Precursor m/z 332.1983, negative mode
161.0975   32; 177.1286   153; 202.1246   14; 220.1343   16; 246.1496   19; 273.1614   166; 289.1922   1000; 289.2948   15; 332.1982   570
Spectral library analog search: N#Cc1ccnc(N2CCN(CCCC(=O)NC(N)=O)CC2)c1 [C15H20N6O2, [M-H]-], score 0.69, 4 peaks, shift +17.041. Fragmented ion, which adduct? [M-H]-. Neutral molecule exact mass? 333.2052. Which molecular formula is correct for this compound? C18H27N3O3. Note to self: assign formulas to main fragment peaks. 289.1922 C17H25N2O2-, 273.1614 C16H21N2O2-, 177.1286 C12H17O-, 161.0975 C11H13O-. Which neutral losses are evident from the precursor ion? CHNO (isocyanic acid) to 289.1922. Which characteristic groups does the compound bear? amide, phenol, urea, benzene ring, pyrrolidine. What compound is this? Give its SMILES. c1c(C(C)C)cc(C(=O)NC2CCN(C(N)=O)C2)c(O)c1C(C)C. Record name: 3-[2-hydroxy-3,5-bis(propan-2-yl)benzamido]pyrrolidine-1-carboxamide. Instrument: Bruker timsTOF Pro 2. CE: stepped 20/40/60 eV. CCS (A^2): 194.2.
